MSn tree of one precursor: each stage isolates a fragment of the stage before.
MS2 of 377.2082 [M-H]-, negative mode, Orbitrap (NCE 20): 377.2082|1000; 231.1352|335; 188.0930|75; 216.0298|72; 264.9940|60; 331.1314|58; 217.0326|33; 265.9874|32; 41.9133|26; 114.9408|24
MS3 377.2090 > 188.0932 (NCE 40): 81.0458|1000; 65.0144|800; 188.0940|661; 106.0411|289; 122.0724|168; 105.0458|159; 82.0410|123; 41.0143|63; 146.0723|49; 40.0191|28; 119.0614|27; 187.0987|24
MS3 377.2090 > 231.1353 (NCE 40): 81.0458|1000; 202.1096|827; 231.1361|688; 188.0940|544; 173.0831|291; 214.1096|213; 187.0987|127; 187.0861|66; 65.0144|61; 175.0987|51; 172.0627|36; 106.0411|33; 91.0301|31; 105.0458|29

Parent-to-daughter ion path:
C21H25N6O- -(C12H15NO)-> C9H10N5-
C21H25N6O- -(C10H10O)-> C11H15N6-
Formula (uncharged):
C21H26N6O
Structure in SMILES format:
Cc1nc(NCCNC(=O)CCCc2ccccc2)cc(-n2ccnc2C)n1
